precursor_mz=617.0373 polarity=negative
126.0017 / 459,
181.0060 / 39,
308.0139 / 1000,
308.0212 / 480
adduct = [2M-H]-
formula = C14H12ClNO3S
precursor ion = C28H23Cl2N2O6S2-
smiles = C(=O)(O)CC(NC(=O)c1ccsc1)c1ccccc1Cl
instrument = Bruker timsTOF Pro 2
collision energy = 40 eV
ccs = 234.9
